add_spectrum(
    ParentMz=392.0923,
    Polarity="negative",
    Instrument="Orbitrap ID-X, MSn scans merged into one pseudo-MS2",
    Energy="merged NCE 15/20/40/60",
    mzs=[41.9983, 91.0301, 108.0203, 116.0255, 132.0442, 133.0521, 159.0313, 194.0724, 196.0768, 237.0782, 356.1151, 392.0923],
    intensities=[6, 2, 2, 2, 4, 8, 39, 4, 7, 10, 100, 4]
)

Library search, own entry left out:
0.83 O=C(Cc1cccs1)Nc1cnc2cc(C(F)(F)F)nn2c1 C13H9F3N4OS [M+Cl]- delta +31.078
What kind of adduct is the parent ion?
[M+Cl]-
Molecular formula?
C20H15N5O2
Canonical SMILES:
O=C(Nc1ccccc1)c1cccc(C(=O)Nc2ccc3nncn3c2)c1
